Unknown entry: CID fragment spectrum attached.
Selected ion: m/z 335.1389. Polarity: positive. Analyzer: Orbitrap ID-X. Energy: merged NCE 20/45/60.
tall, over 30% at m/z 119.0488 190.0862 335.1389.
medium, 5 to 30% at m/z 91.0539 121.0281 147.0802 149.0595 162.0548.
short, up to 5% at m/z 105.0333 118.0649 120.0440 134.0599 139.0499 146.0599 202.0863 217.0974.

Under [M+H]+, neutral M equals 335.1389 - 1.0073 = 334.1316 Da.
How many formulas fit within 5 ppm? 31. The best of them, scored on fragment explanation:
C20H18N2O3 -0.4 ppm, 100%
C10H16F2N8O3 +0.8 ppm, 100%
C14H19N6O2P +2.7 ppm, 100%
C17H19FN2O4 -3.8 ppm, 100%
Tie-break: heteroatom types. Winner C20H18N2O3 (-0.4 ppm, RDBE 13); runner-up C10H16F2N8O3 needs more element kinds.
Main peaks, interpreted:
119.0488 C8H7O+, loss of C12H12N2O2
105.0333 C7H5O+, loss of C13H14N2O2; benzoyl
91.0539 C7H7+, loss of C13H12N2O3
Result: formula C20H18N2O3, SMILES CCOc1ccc(-c2cc(=O)n(CC(=O)c3ccccc3)cn2)cc1
